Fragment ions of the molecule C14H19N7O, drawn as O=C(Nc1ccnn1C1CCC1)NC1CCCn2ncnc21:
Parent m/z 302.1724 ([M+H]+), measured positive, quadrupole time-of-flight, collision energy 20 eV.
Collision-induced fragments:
strong (>30%): 139.0983 164.0823
medium (5-30%): 122.0715 138.1029 165.0799 219.1240 248.1255 302.1724
